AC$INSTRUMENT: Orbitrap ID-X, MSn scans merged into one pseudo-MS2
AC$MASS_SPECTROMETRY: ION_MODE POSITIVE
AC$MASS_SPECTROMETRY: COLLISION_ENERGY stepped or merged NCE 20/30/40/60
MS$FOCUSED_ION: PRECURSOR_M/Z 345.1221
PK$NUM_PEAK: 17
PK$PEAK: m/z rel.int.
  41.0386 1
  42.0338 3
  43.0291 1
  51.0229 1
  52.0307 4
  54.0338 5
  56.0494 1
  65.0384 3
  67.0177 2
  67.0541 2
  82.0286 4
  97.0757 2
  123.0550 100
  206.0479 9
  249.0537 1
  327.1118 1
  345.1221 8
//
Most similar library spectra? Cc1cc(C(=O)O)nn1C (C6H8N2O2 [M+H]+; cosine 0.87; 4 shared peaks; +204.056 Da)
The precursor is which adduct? [M+H]+
What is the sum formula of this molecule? C16H17ClN6O
Identify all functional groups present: amide, benzene ring, pyrazole, aryl chloride
Annotated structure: Cc1nn(C)cc1C(=O)NCCc1nc(-c2ccc(Cl)cc2)n[nH]1
